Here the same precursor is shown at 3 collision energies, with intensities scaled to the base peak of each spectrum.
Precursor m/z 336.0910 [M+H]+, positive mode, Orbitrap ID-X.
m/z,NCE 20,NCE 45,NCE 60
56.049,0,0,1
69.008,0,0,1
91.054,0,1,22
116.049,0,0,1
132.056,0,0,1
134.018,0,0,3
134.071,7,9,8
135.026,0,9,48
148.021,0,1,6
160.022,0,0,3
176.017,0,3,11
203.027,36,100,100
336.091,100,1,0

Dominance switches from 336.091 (C17H14N5OS+) to 203.027 (C10H7N2OS+) across the collision energy range.
1. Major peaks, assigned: 203.027 C10H7N2OS+
2. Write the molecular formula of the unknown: C17H13N5OS
3. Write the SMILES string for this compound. Cc1cn2nc(C(=O)Nc3nc(-c4ccccc4)cs3)ccc2n1
